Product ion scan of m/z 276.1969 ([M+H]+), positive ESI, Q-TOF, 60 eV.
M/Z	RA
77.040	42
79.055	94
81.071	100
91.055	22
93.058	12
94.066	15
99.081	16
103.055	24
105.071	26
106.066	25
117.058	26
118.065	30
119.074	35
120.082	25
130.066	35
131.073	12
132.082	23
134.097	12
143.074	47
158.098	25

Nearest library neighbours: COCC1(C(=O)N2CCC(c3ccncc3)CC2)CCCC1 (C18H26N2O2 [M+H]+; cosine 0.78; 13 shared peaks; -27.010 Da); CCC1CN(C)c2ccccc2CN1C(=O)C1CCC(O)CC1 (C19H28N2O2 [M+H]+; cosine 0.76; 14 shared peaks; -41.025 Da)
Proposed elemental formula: C17H25NO2
Formula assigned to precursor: C17H26NO2+
Annotate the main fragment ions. 143.074 C10H9N+; 81.071 C6H9+; 79.055 C6H7+
Which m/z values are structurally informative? 77.040 = phenyl
Suggested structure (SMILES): CCc1cccc(CC)c1NC(=O)C1CC(C)CCO1
